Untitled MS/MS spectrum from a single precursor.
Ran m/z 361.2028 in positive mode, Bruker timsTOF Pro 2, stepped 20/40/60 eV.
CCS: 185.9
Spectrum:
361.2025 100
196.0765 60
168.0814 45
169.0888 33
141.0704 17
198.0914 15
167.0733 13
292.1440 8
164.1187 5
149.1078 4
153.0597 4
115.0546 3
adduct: [M+H]+
formula: C22H24N4O
groups: amide; benzene ring; pyridine; pyrrolidine; pyrazole
smiles: Cc1nc(-c2ccccc2)ccc1C(=O)N1CCCC1c1c(C)n[nH]c1C
